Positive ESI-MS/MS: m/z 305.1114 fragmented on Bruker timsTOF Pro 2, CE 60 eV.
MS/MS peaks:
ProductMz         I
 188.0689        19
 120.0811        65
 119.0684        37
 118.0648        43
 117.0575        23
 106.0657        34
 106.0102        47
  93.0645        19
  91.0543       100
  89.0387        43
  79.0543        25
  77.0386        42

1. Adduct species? [M+H]+
2. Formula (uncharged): C13H15F3N2O3
3. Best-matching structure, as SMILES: COC(=O)CNc1cc(C(=O)NCC(F)(F)F)ccc1C
